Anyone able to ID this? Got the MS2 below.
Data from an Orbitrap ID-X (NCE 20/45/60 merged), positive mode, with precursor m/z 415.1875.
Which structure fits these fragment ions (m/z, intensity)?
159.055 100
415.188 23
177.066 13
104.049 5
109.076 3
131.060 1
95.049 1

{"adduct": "[M+H]+", "neutral_mass": "414.1804", "formula": "C23H22N6O2", "rdbe": "16", "smiles": "c1cccc2c(C(=O)Nc3ccc(NC(=O)c4cnc5n4CCC5)c(C)c3)nn(C)c12"}
